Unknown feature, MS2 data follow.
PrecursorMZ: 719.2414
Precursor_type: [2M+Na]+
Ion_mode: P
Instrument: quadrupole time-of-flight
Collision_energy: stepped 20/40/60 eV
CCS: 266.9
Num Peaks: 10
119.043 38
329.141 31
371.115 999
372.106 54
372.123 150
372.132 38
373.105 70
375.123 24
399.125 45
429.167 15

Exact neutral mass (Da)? 348.1256
Precursor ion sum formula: C32H40N8NaO6S2+
Product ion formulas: 371.115 C16H20N4NaO3S+
Deduce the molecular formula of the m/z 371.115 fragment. C16H20N4NaO3S+
Formula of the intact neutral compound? C16H20N4O3S
Total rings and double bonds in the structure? 9
Functional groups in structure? sulfonamide, benzene ring, piperidine
Annotated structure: O=S(=O)(c1ccc2c(c1)CCO2)N1CCCC(c2nncn2C)C1
